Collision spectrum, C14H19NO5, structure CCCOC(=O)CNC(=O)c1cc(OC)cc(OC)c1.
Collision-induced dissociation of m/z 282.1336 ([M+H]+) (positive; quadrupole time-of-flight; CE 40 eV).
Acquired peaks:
77.0388,"27"(C6H5+) 79.0176,"4" 79.0545,"4"(C6H7+) 81.0706,"7"(C6H9+) 94.0421,"11"(C6H6O+) 107.0136,"11" 107.0496,"23"(C7H7O+) 109.0661,"7"(C7H9O+) 122.0368,"100"(C7H6O2+) 123.0465,"3"(C7H7O2+) 137.0608,"83"(C8H9O2+) 165.0557,"66"(C9H9O3+) 167.0599,"5"(C8H9NO3+)
CCS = 169.3
